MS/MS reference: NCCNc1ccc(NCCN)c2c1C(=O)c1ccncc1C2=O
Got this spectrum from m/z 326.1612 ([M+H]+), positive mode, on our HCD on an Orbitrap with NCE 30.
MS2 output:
266.0922 (100) "C15H12N3O2+"; 292.1080 (79) "C17H14N3O2+"; 158.0838 (33) "C10H10N2+"; 283.1189 (33) "C15H15N4O2+"; 252.0766 (29) "C14H10N3O2+"; 44.0495 (23) "C2H6N+"; 274.0974 (18) "C17H12N3O+"; 264.0765 (18) "C15H10N3O2+"; 326.1610 (6) "C17H20N5O2+"; 297.1347 (6) "C16H17N4O2+"; 280.1079 (4) "C16H14N3O2+"; 275.1052 (4) "C17H13N3O+"; 309.1348 (3) "C17H17N4O2+"; 249.0656 (3) "C15H9N2O2+"; 254.0918 (3) "C14H12N3O2+"; 240.0767 (3) "C13H10N3O2+"; 282.1112 (2) "C15H14N4O2+"; 61.0759 (2) "C2H9N2+"; 279.0996 (2) "C16H13N3O2+"
